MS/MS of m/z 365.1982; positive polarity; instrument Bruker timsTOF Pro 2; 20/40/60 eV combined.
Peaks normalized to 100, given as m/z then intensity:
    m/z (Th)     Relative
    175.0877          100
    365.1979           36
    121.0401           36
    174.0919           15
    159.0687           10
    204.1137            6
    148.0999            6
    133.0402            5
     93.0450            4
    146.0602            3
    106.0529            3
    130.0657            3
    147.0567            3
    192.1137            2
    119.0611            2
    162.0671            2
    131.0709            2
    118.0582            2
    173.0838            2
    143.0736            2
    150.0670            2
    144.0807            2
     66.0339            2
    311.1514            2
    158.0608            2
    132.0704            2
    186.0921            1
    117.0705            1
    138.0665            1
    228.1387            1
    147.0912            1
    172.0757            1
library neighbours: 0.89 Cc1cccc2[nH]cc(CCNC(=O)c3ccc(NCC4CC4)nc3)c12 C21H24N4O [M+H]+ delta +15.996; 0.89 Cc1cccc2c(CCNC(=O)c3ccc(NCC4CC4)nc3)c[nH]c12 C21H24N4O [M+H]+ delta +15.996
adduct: [M+H]+
formula: C21H24N4O2
diagnostic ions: 130.0657 = indolylmethyl (quinolinium)
groups: amide, methoxy, benzene ring, pyridine, indole
smiles: COc1cccc2[nH]cc(CCNC(=O)c3ccc(NCC4CC4)nc3)c12
